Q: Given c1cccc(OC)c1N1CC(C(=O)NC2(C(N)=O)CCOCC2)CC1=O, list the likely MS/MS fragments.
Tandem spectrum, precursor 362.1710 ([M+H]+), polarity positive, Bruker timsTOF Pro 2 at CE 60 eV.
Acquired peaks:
strong (>30%): 120.0451 [C7H6NO+] 121.0527 [C7H7NO+] 130.0657 [C9H8N+] 136.0764 [C8H10NO+] 162.0922 [C10H12NO+]
medium (5-30%): 82.0656 [C5H8N+] 93.0577 [C6H7N+] 100.0763 [C5H10NO+] 106.0655 [C7H8N+] 118.0656 [C8H8N+] 146.0615 [C9H8NO+] 147.0684 [C9H9NO+] 149.0477 [C8H7NO2+] 162.0560 [C9H8NO2+]
weak (<5%): 77.0390 [C6H5+] 91.0546 [C7H7+] 107.0496 [C7H7O+] 119.0731 [C8H9N+] 134.0605 [C8H8NO+] 190.0871 [C11H12NO2+]
